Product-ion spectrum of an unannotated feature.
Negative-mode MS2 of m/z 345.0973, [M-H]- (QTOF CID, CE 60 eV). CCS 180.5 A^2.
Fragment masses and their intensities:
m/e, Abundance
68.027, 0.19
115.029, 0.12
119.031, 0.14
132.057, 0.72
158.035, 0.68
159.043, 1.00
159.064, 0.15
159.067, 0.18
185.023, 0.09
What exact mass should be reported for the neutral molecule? 346.1041. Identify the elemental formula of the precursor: C17H12F3N4O-. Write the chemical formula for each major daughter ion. 185.023 C9H4F3O-; 159.067 C8H7N4-; 159.043 C8H6F3-; 68.027 C2H2N3-. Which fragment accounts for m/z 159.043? C8H6F3-. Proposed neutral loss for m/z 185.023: C8H8N4. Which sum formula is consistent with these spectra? C17H13F3N4O. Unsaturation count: 12. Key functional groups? amide; benzene ring; trifluoromethyl. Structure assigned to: N-[3-(4H-1,2,4-triazol-4-yl)phenyl]-2-[2-(trifluoromethyl)phenyl]acetamide. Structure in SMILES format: c1cccc(CC(=O)Nc2cccc(-n3cnnc3)c2)c1C(F)(F)F.
